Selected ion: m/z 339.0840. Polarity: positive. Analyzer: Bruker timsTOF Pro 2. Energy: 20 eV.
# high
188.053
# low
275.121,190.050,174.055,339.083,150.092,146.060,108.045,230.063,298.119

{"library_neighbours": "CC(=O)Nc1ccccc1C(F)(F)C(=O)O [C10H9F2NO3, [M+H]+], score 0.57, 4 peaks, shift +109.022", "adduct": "[M+H]+", "formula": "C15H18N2O3S2", "smiles": "S(=O)(=O)(CC(=O)N(C)C)Cc1sc(-c2ccccc2)nc1C"}
